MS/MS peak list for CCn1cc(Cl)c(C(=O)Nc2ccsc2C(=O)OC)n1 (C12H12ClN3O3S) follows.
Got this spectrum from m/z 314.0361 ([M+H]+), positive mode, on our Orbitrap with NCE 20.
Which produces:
#MZ, intensity
157.0162, 16.4
175.0268, 33.3
282.0099, 100.0
296.0255, 4.9
